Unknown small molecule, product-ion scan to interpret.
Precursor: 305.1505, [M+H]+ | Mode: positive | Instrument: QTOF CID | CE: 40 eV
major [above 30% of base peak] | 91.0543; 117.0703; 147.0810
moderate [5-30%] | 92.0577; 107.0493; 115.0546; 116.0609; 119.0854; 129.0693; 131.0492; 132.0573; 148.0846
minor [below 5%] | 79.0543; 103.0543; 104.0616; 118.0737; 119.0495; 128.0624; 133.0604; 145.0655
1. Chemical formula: C16H20N2O4
2. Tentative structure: COc1cccc(C2(C(=O)N3CCC(O)(C(N)=O)C3)CC2)c1
3. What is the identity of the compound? 3-hydroxy-1-[1-(3-methoxyphenyl)cyclopropanecarbonyl]pyrrolidine-3-carboxamide
